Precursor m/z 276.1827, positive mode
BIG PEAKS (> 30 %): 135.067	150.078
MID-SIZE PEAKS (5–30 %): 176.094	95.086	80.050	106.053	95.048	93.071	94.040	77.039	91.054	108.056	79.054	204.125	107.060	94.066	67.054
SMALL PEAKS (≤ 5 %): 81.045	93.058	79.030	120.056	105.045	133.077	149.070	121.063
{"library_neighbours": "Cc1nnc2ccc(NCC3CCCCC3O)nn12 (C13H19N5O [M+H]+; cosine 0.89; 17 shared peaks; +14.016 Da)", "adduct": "[M+H]+", "candidate_formulas": "C11H22FN5O2 (-1.2 ppm), C14H21N5O (+3.0 ppm), C9H21F4N5 (+7.7 ppm), C13H25NO5 (+7.8 ppm), C11H25N5OS (-9.3 ppm); 8 CHNOPSFCl formulas within 10 ppm", "formula": "C14H21N5O", "groups": "methoxy", "smiles": "COC1(C)CC(Nc2ccc3nnc(C)n3n2)C1(C)C", "instrument": "Bruker timsTOF Pro 2", "collision_energy": "60 eV", "ccs": "170.2"}
